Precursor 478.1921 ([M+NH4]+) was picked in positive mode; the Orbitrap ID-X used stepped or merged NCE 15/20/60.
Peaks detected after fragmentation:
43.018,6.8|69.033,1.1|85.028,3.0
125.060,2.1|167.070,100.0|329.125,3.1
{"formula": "C20H28O12", "smiles": "COc1cc(C(C)=O)ccc1OC1OC(COC2OCC(O)C(O)C2O)C(O)C(O)C1O", "name": "Neolloydosin"}
